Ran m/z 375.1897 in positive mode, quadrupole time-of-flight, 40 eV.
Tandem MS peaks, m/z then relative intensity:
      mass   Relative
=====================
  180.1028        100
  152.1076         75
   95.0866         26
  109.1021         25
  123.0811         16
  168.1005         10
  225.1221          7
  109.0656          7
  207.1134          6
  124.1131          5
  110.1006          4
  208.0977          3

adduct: [M+H]+
formula: C18H25F3N2O3
smiles: O=C(CN1C(=O)CC2(CCCCC2)C1=O)NC1CCCC(C(F)(F)F)C1
name: 2-{1,3-dioxo-2-azaspiro[4.5]decan-2-yl}-N-[3-(trifluoromethyl)cyclohexyl]acetamide
